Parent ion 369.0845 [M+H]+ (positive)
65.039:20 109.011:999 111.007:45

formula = C18H16N4OS2
smiles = Cc1cccc(-c2nnc(SCc3coc(-c4cccs4)n3)n2C)c1
name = 4-methyl-3-(3-methylphenyl)-5-({[2-(thiophen-2-yl)-1,3-oxazol-4-yl]methyl}sulfanyl)-4H-1,2,4-triazole
instrument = Bruker timsTOF Pro 2
collision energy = 60 eV
ccs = 188.6
